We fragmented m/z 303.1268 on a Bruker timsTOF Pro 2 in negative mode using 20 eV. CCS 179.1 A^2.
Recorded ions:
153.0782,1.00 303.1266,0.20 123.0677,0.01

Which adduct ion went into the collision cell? [M-H]-. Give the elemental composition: C15H17FN4O2. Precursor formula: C15H16FN4O2-. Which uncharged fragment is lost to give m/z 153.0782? C9H7FO. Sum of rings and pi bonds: 9. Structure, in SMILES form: O=C(CCc1ccccc1F)N1CCOC(c2nc[nH]n2)C1. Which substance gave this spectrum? 3-(2-fluorophenyl)-1-[2-(1H-1,2,4-triazol-3-yl)morpholin-4-yl]propan-1-one.
